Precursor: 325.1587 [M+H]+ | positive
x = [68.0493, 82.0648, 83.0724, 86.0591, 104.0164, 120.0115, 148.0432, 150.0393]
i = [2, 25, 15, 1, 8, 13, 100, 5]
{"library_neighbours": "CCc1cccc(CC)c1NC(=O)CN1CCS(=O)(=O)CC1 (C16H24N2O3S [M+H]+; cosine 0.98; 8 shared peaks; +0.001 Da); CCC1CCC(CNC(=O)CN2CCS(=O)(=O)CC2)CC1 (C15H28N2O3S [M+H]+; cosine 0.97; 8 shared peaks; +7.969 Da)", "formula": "C16H24N2O3S", "fragments": "148.0432 C5H10NO2S+; 120.0115 C3H6NO2S+; 104.0164 C3H6NOS+; 83.0724 C5H9N+; 82.0648 C5H8N+", "rdbe": "6", "smiles": "Cc1cccc(C(C)C)c1NC(=O)CN1CCS(=O)(=O)CC1", "instrument": "Bruker timsTOF Pro 2", "collision_energy": "60 eV", "ccs": "181.7"}
